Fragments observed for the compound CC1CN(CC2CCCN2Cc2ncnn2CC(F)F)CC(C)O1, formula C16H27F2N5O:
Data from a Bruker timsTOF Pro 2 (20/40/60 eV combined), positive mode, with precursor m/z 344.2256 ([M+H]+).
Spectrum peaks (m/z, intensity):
strong (>30%): 96.0816 [C6H10N+] 98.0972 [C6H12N+] 229.1265 [C10H15F2N4+] 344.2258 [C16H28F2N5O+]
medium (5-30%): 84.0816 [C5H10N+] 128.1077 [C7H14NO+] 211.1809 [C12H23N2O+]
weak (<5%): 142.1235 [C8H16NO+]
